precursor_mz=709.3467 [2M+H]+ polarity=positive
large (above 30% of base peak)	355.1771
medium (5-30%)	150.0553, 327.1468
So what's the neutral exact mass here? 354.1692. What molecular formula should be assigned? C19H22N4O3. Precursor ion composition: C38H45N8O6+. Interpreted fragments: 355.1771 C19H23N4O3+; 327.1468 C17H19N4O3+; 150.0553 C8H8NO2+. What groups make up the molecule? amide, lactam, pyridine. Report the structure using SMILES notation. CCOc1ncccc1C(=O)NCC1CC(=O)N(C)C1c1cccnc1. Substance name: 2-ethoxy-N-{[(2R,3S)-1-methyl-5-oxo-2-(pyridin-3-yl)pyrrolidin-3-yl]methyl}pyridine-3-carboxamide. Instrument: Bruker timsTOF Pro 2. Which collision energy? 40 eV. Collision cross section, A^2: 264.6.
